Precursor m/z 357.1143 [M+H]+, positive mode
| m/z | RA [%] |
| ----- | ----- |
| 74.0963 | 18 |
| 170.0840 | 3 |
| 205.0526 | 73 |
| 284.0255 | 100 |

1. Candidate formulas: C21H21FS2 (+0.4 ppm), C15H21ClN4O2S (-1.0 ppm), C16H13F5N4 (+2.8 ppm), C18H14F2N4O2 (-4.1 ppm), C7H20Cl2F2N8O2 (+4.5 ppm); 53 CHNOPSFCl formulas within 5 ppm
2. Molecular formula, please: C15H21ClN4O2S
3. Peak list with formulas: 284.0255 C11H11ClN3O2S+, 205.0526 C11H10ClN2+, 170.0840 C11H10N2+, 74.0963 C4H12N+
4. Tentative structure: CCN(CC)S(=O)(=O)NC(c1ccc(Cl)cc1)c1nccn1C
5. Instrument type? Orbitrap ID-X
6. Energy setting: NCE 20%
